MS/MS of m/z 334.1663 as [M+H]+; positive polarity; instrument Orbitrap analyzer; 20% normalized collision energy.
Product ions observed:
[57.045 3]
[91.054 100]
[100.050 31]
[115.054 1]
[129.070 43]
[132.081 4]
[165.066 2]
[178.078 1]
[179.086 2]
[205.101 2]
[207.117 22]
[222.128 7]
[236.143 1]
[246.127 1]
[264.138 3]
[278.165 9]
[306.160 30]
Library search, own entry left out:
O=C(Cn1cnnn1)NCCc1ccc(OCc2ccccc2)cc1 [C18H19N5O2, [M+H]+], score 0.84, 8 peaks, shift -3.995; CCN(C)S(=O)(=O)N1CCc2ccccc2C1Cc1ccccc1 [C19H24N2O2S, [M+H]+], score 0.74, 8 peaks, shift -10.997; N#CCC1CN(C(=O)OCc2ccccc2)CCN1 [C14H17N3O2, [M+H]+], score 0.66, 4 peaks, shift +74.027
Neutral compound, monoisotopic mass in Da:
333.1590
What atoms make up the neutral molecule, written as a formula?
C19H19N5O
Which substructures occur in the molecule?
amide; benzene ring
Propose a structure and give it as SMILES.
O=C(Cn1cnnn1)N1CCc2ccccc2C1Cc1ccccc1
